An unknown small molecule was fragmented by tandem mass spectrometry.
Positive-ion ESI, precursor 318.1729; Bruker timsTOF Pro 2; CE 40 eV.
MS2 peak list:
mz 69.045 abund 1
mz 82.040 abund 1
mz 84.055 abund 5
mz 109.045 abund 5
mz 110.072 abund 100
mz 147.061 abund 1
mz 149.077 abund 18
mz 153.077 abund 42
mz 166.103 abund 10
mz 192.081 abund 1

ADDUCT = [M+H]+
NEUTRAL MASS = 317.1652
FRAGMENTS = 166.103 C10H13FN+; 153.077 C6H9N4O+; 149.077 C10H10F+; 110.072 C5H8N3+; 109.045 C7H6F+
FORMULA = C16H20FN5O
NAME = 3-(3-fluorophenyl)-N-[1-(4-methyl-4H-1,2,4-triazol-3-yl)ethyl]pyrrolidine-1-carboxamide
SMILES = c1c(F)cccc1C1CCN(C(=O)NC(C)c2nncn2C)C1
